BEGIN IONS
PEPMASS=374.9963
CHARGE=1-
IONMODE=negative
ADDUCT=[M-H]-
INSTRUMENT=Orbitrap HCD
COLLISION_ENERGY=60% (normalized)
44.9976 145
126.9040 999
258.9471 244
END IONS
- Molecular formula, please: C11H13IN4O3
- Proposed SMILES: Nc1ncnc2c1c(I)cn2C1CC(O)C(CO)O1
